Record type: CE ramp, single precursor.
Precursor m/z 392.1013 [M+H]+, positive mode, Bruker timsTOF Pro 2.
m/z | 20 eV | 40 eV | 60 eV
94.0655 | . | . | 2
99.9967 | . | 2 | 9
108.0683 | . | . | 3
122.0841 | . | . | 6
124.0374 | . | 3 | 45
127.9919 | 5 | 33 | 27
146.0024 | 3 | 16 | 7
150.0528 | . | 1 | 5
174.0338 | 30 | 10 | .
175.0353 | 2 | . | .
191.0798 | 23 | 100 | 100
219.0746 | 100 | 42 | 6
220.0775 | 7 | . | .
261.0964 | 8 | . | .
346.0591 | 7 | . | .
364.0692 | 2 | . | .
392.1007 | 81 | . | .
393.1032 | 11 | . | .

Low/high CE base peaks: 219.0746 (C9H10F3N2O+) / 191.0798 (C8H10F3N2+).
- Product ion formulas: 219.0746 C9H10F3N2O+, 191.0798 C8H10F3N2+, 146.0024 C3H4N3O2S+, 127.9919 C3H2N3OS+
- Which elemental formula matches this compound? C14H16F3N5O3S
- Translate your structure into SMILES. O=C(Cc1c(C)nn(CC(F)(F)F)c1C)Nc1nnc(C(=O)OCC)s1
